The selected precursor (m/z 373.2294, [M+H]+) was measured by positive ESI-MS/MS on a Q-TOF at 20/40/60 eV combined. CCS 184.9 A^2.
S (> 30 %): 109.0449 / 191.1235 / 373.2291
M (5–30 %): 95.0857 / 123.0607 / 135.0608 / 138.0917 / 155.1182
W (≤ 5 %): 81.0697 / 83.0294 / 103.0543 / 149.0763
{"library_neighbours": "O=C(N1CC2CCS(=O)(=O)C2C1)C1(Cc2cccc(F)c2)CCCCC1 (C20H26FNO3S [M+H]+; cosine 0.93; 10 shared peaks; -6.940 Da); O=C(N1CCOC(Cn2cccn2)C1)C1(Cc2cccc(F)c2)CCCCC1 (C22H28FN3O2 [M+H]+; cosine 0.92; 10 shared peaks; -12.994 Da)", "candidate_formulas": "C22H29FN2O2 (+2.2 ppm), C20H34FO3P (-2.2 ppm), C14H28N8O4 (-3.3 ppm), C16H31F3N2O4 (-3.9 ppm), C12H33N6O5P (-7.7 ppm); 47 CHNOPSFCl formulas within 10 ppm", "formula": "C22H29FN2O2", "fragments": "191.1235 C13H16F+; 155.1182 C8H15N2O+; 109.0449 C7H6F+", "diagnostic_ions": "109.0449 = fluorobenzyl", "smiles": "c1c(F)cccc1CC1(C(=O)NC2CCC(=O)NC23CCC3)CCCCC1", "name": "1-[(3-fluorophenyl)methyl]-N-{6-oxo-5-azaspiro[3.5]nonan-9-yl}cyclohexane-1-carboxamide"}
